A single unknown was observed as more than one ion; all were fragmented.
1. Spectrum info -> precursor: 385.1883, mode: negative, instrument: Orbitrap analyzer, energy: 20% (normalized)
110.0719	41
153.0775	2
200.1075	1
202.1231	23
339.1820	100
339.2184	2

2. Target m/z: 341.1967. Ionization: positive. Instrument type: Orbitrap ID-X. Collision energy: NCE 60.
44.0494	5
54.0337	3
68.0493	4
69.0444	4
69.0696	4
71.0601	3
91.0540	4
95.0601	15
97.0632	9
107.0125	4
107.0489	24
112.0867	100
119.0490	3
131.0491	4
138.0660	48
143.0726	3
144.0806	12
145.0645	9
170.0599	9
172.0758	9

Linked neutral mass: 340.1901 from 385.1883 as [M+HCOO]-, 340.1894 from 341.1967 as [M+H]+
From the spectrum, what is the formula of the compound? C19H24N4O2
Assigned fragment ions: from the [M+HCOO]- precursor, 339.1820 C19H23N4O2-, 202.1231 C13H16NO-, 110.0719 C5H8N3-
In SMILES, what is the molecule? Cc1cc(NC(=O)NC2CC3(CCCC3)Oc3ccccc32)n(C)n1
